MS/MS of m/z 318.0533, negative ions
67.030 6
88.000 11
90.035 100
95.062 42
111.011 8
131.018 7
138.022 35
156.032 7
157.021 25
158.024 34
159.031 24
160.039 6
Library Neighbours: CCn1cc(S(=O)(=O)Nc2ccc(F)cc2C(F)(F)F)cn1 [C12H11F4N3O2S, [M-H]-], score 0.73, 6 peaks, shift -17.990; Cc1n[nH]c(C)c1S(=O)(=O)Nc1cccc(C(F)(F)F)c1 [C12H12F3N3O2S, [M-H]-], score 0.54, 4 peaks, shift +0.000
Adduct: [M-H]-
Neutral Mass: 319.0602
Formula: C12H12F3N3O2S
Fragments: 95.062 C5H7N2-; 90.035 C6H4N-; 67.030 C3H3N2-
Smiles: CCn1cc(S(=O)(=O)Nc2ccccc2C(F)(F)F)cn1
Instrument: Bruker timsTOF Pro 2
Collision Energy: 60 eV
Ccs: 163.9
